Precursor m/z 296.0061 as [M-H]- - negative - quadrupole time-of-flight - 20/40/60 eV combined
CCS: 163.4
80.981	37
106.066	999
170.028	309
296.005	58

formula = C12H11NO4S2
precursor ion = C12H10NO4S2-
smiles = Cc1cccc(NS(=O)(=O)c2cc(C(=O)O)cs2)c1
